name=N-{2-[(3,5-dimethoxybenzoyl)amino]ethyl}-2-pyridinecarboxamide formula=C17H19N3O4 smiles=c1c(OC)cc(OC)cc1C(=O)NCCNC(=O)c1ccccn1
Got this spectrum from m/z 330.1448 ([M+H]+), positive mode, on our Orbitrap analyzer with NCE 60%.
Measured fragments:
[44.0493, 6%] | [79.0539, 8%] | [95.0488, 14%] | [96.0441, 6%] | [105.0444, 12%] | [109.0644, 10%] | [122.0359, 66%] | [124.0389, 6%] | [125.0594, 20%] | [135.0550, 9%] | [137.0594, 8%] | [148.0866, 6%] | [149.0707, 10%] | [155.0699, 100%] | [165.0544, 65%] | [208.0967, 6%]
